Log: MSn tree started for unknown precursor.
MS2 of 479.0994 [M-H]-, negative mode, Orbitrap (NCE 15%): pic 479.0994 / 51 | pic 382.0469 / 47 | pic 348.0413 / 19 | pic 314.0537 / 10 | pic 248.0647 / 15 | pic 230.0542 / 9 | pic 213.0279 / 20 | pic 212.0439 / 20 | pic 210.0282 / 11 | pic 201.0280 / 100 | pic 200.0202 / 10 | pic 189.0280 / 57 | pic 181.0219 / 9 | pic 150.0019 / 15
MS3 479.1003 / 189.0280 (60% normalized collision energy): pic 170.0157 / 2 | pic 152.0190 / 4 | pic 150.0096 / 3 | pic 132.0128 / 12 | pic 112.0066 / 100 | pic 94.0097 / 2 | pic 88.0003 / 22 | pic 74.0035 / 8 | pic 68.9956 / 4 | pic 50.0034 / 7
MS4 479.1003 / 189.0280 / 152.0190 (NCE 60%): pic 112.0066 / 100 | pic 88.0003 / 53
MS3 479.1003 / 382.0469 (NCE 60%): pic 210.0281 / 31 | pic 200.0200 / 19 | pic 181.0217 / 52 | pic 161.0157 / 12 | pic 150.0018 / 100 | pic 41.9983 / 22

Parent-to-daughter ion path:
C21H18F3N4O4S-, minus C14H14N2O3S gives C7H4F3N2O-, minus FH2O gives C7H2F2N2-
Empirical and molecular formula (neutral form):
C21H19F3N4O4S
SMILES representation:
Cc1cc(CSc2ccccc2C(=O)NCCNc2ccc(C(F)(F)F)cc2[N+](=O)[O-])on1
